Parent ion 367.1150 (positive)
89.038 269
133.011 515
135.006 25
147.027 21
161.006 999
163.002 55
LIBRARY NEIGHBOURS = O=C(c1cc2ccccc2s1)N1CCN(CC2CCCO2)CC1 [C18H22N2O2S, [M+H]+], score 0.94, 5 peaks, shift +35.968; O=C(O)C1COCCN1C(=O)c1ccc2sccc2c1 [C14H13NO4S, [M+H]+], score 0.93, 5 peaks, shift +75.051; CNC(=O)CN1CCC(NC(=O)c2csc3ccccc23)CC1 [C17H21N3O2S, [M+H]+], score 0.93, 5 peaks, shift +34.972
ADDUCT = [M+H]+
NEUTRAL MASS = 366.1072
FORMULA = C17H22N2O3S2
FRAGMENTS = 161.006 C9H5OS+; 133.011 C8H5S+
GROUPS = amide; sulfonamide; benzene ring; piperidine; thiophene
SMILES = CCN(C1CCN(C(=O)c2cc3ccccc3s2)CC1)S(C)(=O)=O
INSTRUMENT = Bruker timsTOF Pro 2
COLLISION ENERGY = 60 eV
CCS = 184.8
